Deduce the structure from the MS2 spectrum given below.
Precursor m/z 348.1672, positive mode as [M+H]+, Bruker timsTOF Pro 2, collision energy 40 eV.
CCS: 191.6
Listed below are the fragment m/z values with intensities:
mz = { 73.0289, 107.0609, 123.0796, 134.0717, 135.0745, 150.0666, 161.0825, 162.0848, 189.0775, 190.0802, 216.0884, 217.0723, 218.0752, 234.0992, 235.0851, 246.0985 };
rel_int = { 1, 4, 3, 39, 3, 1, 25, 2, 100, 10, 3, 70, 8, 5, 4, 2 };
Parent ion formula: C16H22N5O4+
Which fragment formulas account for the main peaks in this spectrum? 234.0992 C10H12N5O2+, 217.0723 C10H9N4O2+, 216.0884 C10H10N5O+, 189.0775 C9H9N4O+, 161.0825 C8H9N4+, 107.0609 C6H7N2+
Which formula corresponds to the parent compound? C16H21N5O4
rdbe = 9
Structural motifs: ester, amide, pyrazole, pyrimidine
Assigned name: propyl 3-{[1-(4,6-dimethylpyrimidin-2-yl)-5-oxo-2,5-dihydro-1H-pyrazol-3-yl]formamido}propanoate
Can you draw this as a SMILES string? CCCOC(=O)CCNC(=O)c1cc(=O)n(-c2nc(C)cc(C)n2)[nH]1
